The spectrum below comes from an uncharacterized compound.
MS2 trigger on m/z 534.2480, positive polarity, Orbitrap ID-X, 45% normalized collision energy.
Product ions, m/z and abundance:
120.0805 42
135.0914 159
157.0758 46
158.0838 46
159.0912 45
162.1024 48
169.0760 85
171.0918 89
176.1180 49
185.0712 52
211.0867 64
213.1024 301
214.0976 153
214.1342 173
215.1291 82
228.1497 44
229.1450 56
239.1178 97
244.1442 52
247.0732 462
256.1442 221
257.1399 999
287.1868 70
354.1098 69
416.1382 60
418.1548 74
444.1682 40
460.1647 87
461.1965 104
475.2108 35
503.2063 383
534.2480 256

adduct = [M+H]+
precursor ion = C30H31F3N5O+
fragments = 503.2063 C29H26F3N4O+; 461.1965 C27H24F3N4+; 257.1399 C14H17N4O+; 213.1024 C13H13N2O+; 135.0914 C8H11N2+
formula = C30H30F3N5O
rdbe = 17
smiles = CNC(=O)CCc1cc(-c2ccc(-c3ccc(C(F)(F)F)cc3)cc2)nn1-c1ccc(N2CCNCC2)cc1
name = ILK-IN-2
